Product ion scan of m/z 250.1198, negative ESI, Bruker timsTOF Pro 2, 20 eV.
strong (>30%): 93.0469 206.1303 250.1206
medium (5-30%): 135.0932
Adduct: [M-H]-
Neutral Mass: 251.1270
Formula: C12H17N3O3
Fragments: 206.1303 C11H16N3O-; 135.0932 C8H11N2-; 93.0469 C5H5N2-
Smiles: CC(C)Nc1ncccc1C(=O)NC(C)C(=O)O
